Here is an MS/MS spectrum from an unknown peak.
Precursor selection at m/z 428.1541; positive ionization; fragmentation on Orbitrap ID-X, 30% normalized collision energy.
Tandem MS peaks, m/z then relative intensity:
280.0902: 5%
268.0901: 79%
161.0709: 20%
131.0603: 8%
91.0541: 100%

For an [M+H]+ ion, the uncharged species has mass 428.1541 - 1.0073 = 427.1468 Da.
Mass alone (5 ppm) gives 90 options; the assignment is C24H21N5OS, error +0.3 ppm, RDBE 17.
What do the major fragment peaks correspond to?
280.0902 C16H14N3S+, loss of C8H8N2O
268.0901 C15H14N3S+, loss of C9H8N2O
161.0709 C9H9N2O+, loss of C15H13N3S
131.0603 C8H7N2+, loss of C16H15N3OS
91.0541 C7H7+, loss of C17H15N5OS; benzyl/tropylium
Substructure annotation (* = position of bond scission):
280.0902 *CSc1nnc(-c2ccccc2)n1Cc1ccccc1
268.0901 *Sc1nnc(-c2ccccc2)n1Cc1ccccc1
161.0709 *Cc1c(C)[nH]c(=O)c(C#N)c1C
91.0541 *Cc1ccccc1
Formula C24H21N5OS - structure Cc1[nH]c(=O)c(C#N)c(C)c1CSc1nnc(-c2ccccc2)n1Cc1ccccc1.
